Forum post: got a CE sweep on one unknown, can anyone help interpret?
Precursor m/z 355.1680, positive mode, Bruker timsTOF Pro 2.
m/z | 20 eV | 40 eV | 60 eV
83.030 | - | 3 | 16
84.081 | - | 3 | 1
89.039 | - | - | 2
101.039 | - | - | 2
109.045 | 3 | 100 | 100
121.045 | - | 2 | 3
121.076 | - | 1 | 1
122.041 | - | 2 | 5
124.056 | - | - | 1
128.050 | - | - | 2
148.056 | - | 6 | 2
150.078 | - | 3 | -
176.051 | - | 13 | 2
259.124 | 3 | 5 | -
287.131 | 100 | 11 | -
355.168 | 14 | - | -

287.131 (C15H16FN4O+) rules the low-energy spectrum, and 109.045 (C7H6F+) rules the high-energy one.
Precursor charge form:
[M+H]+
Q: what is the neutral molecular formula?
C18H19FN6O
Propose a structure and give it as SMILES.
O=C(c1cn(Cc2cccc(F)c2)nn1)N1CCCC1Cn1ccnc1
